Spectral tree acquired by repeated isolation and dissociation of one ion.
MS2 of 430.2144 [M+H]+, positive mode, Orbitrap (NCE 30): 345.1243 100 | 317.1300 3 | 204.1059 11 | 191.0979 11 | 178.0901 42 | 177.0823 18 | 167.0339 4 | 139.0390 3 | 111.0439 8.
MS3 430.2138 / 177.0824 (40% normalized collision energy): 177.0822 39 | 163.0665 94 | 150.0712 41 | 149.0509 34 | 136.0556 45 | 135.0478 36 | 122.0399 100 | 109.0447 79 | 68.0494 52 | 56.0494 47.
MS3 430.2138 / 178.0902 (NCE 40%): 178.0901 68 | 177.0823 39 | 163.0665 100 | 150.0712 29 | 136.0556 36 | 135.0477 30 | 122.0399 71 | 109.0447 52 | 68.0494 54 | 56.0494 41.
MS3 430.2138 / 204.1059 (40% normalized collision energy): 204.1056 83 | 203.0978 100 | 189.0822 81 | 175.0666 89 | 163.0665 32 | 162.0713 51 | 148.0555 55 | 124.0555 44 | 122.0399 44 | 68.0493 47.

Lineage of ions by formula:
C23H29FN3O4+, minus C13H19NO4 gives C10H10FN2+
C23H29FN3O4+, minus C13H18NO4 gives C10H11FN2+
formula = C23H28FN3O4
smiles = c1c(CN2CCN(c3ccccc3F)CC2)occ(OCC(=O)NC2CCCC2)c1=O
